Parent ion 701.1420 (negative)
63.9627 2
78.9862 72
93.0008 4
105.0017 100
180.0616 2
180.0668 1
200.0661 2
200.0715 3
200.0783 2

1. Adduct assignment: [2M-H]-
2. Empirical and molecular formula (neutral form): C14H16F3NO4S
3. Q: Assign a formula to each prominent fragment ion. 105.0017 C3H5O2S-, 93.0008 C2H5O2S-, 78.9862 CH3O2S-
4. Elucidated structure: O=C(O)CS(=O)(=O)CCN1CCc2ccc(C(F)(F)F)cc2C1
5. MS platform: Bruker timsTOF Pro 2
6. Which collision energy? 60 eV
7. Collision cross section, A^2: 243.5
